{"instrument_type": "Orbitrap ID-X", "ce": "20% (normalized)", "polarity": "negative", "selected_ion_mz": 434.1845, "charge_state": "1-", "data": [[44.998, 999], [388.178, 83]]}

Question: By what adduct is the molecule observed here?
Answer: [M+HCOO]-
Question: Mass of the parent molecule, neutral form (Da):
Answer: 389.1863
Question: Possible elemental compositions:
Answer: C19H24FN5O3 (-0.1 ppm), C21H28ClN3O2 (-1.8 ppm), C13H30Cl2FN7O (-2.6 ppm); 38 CHNOPSFCl formulas within 5 ppm
Question: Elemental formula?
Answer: C19H24FN5O3
Question: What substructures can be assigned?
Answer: lactam; alcohol; urea; benzene ring; pyrazole; aryl fluoride
Question: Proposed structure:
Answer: Cn1ccc(N2CCCC(NC(=O)NC(CO)Cc3ccc(F)cc3)C2=O)n1
